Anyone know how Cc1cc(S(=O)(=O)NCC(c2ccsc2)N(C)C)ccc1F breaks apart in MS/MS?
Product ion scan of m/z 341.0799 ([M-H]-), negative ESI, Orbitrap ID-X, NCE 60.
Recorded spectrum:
109.0452 46 | 173.0069 100 | 188.0181 6
